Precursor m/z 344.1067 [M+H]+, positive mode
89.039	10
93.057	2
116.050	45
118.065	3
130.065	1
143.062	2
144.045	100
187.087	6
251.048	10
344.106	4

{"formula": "C17H17N3O3S", "smiles": "O=C(NCCS(=O)(=O)Nc1ccccc1)c1cc2ccccn2c1", "instrument": "Bruker timsTOF Pro 2", "collision_energy": "stepped 20/40/60 eV", "ccs": "183.6"}
